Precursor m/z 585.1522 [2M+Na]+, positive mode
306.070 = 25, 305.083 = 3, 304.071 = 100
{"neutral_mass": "281.0819", "formula": "C14H16ClNO3", "precursor_ion": "C28H32Cl2N2NaO6+", "instrument": "Bruker timsTOF Pro 2", "collision_energy": "20 eV", "ccs": "243.2"}
